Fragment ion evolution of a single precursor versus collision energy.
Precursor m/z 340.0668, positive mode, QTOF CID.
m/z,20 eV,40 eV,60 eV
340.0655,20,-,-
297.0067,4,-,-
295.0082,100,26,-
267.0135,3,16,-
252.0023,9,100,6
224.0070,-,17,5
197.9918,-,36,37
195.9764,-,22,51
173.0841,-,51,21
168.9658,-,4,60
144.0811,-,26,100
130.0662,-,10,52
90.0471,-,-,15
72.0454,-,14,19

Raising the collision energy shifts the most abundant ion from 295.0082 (C12H12BrN2O2+) to 144.0811 (C10H10N+).
What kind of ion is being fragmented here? [M+H]+
Elemental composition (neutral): C14H18BrN3O2
SMILES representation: c1cc(Br)c(C)cc1N1CCC(NC(=O)N(C)C)C1=O
